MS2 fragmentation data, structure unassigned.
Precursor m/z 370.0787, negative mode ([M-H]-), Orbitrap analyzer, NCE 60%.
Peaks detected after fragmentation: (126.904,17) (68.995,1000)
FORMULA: C17H11F6N3
SMILES: FC(F)(F)C1(C(F)(F)F)N=C(c2ccccc2)NC(c2ccccc2)=N1
